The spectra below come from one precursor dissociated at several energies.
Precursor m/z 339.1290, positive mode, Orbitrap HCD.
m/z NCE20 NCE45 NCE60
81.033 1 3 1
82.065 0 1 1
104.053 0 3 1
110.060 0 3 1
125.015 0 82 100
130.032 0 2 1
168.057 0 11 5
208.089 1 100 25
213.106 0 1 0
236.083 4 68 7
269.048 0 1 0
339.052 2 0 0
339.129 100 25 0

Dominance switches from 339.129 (C17H24ClN2OS+) to 125.015 (C7H6Cl+) across the collision energy range.
{"adduct": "[M+H]+", "fragments": "236.083 C13H15ClNO+; 208.089 C12H15ClN+; 168.057 C9H11ClN+; 125.015 C7H6Cl+", "formula": "C17H23ClN2OS", "smiles": "O=C(C1CCCN(Cc2ccccc2Cl)C1)N1CCSCC1"}
